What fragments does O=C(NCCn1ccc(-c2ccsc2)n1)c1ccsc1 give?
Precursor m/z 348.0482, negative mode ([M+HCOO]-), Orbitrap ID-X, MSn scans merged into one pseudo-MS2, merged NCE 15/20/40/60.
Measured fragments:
44.9978	55
82.9961	3	C4H3S-
121.0117	5
149.0178	100	C7H5N2S-
302.0428	24	C14H12N3OS2-
